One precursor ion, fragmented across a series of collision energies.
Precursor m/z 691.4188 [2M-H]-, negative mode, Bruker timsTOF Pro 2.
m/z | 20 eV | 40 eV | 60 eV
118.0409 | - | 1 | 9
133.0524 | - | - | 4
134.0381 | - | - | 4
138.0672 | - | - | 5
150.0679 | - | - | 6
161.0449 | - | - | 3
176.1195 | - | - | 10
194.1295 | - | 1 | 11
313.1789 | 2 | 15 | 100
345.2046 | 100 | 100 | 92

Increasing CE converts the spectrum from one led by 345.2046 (C17H25N6O2-) to one led by 313.1789 (C16H21N6O-).
1. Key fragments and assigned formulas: 345.2046 C17H25N6O2-, 313.1789 C16H21N6O-, 194.1295 C10H16N3O-
2. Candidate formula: C17H26N6O2
3. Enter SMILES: CCC(CC)n1nc(C)cc1C(=O)N1CC(OC)CC1c1ncn[nH]1
